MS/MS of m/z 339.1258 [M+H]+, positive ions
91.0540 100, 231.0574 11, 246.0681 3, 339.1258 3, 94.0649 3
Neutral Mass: 338.1186
Candidate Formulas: C20H19ClN2O (-0.2 ppm), C11H20F5N2O2P (+0.8 ppm), C11H23N4O4PS (+2.2 ppm), C16H20FN2O3P (-3.1 ppm); 37 CHNOPSFCl formulas within 5 ppm
Formula: C20H19ClN2O
Rdbe: 12
Groups: secondary amine, benzene ring, pyridine, aryl chloride
Smiles: c1(CNCc2cccnc2)ccc(OCc2ccccc2)c(Cl)c1
Instrument: Orbitrap ID-X
Collision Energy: NCE 20%
